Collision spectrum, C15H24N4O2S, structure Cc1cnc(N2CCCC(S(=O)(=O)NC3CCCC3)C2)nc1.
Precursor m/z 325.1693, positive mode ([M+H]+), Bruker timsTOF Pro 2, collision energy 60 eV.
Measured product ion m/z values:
over 30%: 93.045; 122.072; 148.088. 5 to 30%: 110.072; 120.056; 134.072; 147.080; 162.103; 176.119. up to 5%: 95.061; 121.077; 160.088.
